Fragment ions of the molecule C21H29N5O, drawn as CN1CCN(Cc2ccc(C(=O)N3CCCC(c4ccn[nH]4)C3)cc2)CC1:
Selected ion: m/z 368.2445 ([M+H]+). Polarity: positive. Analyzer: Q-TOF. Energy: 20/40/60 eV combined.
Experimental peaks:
tall | 150.103	368.245
medium | 91.054	99.092	119.049	217.133	240.150	268.145
